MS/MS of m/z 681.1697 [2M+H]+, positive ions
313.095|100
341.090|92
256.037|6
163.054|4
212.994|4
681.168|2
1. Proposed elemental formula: C11H15F3N4O3S
2. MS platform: Bruker timsTOF Pro 2
3. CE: stepped 20/40/60 eV
4. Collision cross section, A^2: 226.4
